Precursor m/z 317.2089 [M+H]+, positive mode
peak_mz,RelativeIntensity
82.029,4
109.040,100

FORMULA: C16H24N6O
FRAGMENTS: 109.040 C5H5N2O+, 82.029 C4H4NO+
RDBE: 8
SMILES: Cc1nn(C(C)(C)C)cc1C(=O)N1CCCC(n2ccnn2)C1
INSTRUMENT: Bruker timsTOF Pro 2
COLLISION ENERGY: 60 eV
CCS: 179.6
